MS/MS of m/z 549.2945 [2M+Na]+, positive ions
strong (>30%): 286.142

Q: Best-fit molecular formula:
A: C15H21NO3
Q: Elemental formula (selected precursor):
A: C30H42N2NaO6+
Q: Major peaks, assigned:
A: 286.142 C15H21NNaO3+
Q: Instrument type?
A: Bruker timsTOF Pro 2
Q: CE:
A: 40 eV
Q: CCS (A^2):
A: 241.0
